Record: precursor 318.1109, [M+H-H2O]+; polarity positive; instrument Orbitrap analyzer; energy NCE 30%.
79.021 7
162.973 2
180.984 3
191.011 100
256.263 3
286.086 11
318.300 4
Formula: C15H17F4NO3
Groups: amide; alcohol; methoxy; benzene ring; piperidine; trifluoromethyl; aryl fluoride
Smiles: COCC1(O)CCN(C(=O)c2cc(C(F)(F)F)ccc2F)CC1
